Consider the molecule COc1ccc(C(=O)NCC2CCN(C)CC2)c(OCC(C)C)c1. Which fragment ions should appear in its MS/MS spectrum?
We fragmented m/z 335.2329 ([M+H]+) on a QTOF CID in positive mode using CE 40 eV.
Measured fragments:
{"ions": [[151.0394,1.00,"C8H7O3+"],[207.1025,0.10,"C12H15O3+"],[149.0604,0.09,"C9H9O2+"],[137.0603,0.09,"C8H9O2+"],[179.1075,0.08,"C11H15O2+"],[112.1126,0.05,"C7H14N+"],[121.0654,0.04,"C8H9O+"],[189.0915,0.03,"C12H13O2+"],[165.0551,0.03,"C9H9O3+"]]}
CCS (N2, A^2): 184.8
